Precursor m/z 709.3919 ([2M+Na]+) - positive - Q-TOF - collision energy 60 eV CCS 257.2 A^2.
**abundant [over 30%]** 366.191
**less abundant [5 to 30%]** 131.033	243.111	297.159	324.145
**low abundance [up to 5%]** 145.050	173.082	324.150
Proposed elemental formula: C18H25N5O2. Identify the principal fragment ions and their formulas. 366.191 C18H25N5NaO2+; 243.111 C12H16N2NaO2+; 173.082 C9H9N4+; 145.050 C7H5N4+. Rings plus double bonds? 9. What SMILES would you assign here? CCCOc1nc(C)ccc1C(=O)N1CCCC(Cn2ccnn2)C1.
